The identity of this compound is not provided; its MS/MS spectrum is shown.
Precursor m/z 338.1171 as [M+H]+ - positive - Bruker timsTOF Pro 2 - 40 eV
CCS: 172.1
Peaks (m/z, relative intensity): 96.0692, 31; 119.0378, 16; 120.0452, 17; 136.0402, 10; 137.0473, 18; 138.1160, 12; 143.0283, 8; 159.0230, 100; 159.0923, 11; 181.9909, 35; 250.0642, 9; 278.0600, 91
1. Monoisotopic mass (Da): 337.1096
2. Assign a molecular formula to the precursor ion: C15H20N3O4S+
3. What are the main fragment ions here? 278.0600 C12H12N3O3S+; 181.9909 C7H4NO3S+; 137.0473 C7H7NO2+; 120.0452 C7H6NO+; 96.0692 C5H8N2+
4. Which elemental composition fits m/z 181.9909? C7H4NO3S+
5. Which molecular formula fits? C15H19N3O4S
6. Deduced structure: Cc1nn(C(C)C)c(C)c1S(=O)(=O)Nc1cccc(C(=O)O)c1
7. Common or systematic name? 3-[3,5-dimethyl-1-(propan-2-yl)-1H-pyrazole-4-sulfonamido]benzoic acid
